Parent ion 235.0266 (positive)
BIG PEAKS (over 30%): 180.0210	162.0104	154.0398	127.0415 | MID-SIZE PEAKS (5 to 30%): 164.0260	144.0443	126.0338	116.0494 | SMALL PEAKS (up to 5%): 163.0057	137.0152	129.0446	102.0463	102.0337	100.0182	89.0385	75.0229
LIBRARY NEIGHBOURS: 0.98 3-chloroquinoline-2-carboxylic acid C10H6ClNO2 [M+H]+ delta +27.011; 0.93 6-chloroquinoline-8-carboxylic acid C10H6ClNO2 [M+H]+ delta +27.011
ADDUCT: [M+H]+
NEUTRAL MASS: 234.0196
CANDIDATE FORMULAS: C11H7ClN2O2 (-1.2 ppm), C8H11Cl2F3 (+1.4 ppm), C7H5F3N4S (+2.7 ppm), C9H11FO2S2 (+3.7 ppm); 11 CHNOPSFCl formulas within 5 ppm
FORMULA: C11H7ClN2O2
SMILES: O=C(O)c1cc(-c2ccccc2Cl)ncn1
INSTRUMENT: Orbitrap ID-X
COLLISION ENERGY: 60% (normalized)
